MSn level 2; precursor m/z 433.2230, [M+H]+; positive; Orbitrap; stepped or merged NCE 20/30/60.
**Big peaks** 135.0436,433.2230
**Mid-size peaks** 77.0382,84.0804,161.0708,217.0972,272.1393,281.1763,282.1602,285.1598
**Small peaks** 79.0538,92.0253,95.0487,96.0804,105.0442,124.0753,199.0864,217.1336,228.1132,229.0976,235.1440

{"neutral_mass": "432.2161", "formula": "C25H28N4O3", "smiles": "COc1ccccc1C(=O)NC1CCN(C(=O)c2cc(-c3ccc(C)cc3C)n[nH]2)CC1"}
